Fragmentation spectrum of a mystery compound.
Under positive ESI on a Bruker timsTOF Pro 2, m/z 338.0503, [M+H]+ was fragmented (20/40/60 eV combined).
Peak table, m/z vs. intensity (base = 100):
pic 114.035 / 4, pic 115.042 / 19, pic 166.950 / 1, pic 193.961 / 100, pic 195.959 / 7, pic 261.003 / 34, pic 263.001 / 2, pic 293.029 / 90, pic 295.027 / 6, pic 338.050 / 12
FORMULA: C14H16BrN3O2
SMILES: COC1CC(C(N)=O)N(Cc2cc(C#N)ccc2Br)C1
